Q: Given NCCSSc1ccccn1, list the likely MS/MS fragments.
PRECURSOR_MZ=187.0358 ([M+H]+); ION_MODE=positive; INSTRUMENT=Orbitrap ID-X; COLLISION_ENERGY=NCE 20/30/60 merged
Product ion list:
mz 44.0495 intensity 0.03 = C2H6N+,
mz 47.9902 intensity 0.02,
mz 58.9949 intensity 0.06 = C2H3S+,
mz 76.0215 intensity 0.21 = C2H6NS+,
mz 78.0338 intensity 0.05 = C5H4N+,
mz 111.0136 intensity 0.09 = C5H5NS+,
mz 112.0216 intensity 0.11 = C5H6NS+,
mz 141.9781 intensity 1.00 = C5H4NS2+,
mz 143.9938 intensity 0.11 = C5H6NS2+,
mz 170.0097 intensity 0.09 = C7H8NS2+,
mz 187.0364 intensity 0.08 = C7H11N2S2+
